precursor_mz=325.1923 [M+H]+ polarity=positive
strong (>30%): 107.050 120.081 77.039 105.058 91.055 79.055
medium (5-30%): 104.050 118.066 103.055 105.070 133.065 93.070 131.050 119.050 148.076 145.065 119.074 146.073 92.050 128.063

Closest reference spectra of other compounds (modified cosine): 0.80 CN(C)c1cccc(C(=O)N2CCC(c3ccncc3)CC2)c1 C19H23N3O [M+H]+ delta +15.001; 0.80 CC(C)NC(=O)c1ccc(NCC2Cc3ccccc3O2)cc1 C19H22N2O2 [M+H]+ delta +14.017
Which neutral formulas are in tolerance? C17H25FN2O3 (+0.3 ppm), C20H24N2O2 (+3.8 ppm), C16H30ClFO3 (-5.3 ppm), C17H28ClF3 (+5.7 ppm), C15H24F4N2O (+7.9 ppm); 25 CHNOPSFCl formulas within 10 ppm
What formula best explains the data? C20H24N2O2
Identify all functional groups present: amide, phenol, aniline nitrogen, benzene ring, piperidine
Write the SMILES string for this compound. CN(C)c1cccc(C(=O)N2CCC(c3ccc(O)cc3)CC2)c1
MS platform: Bruker timsTOF Pro 2
Energy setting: 60 eV
